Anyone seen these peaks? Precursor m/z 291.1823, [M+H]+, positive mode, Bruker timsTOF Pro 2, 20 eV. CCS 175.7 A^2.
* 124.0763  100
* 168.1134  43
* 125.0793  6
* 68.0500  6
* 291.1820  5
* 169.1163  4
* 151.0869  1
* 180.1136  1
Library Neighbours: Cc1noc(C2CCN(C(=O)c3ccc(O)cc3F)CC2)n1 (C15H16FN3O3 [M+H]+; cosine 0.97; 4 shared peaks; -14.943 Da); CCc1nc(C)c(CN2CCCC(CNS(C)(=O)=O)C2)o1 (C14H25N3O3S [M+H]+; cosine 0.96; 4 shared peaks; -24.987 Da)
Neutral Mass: 290.1743
Formula: C15H22N4O2
Smiles: CCc1onc(C)c1CNc1nnc(CC2CCCC2)o1
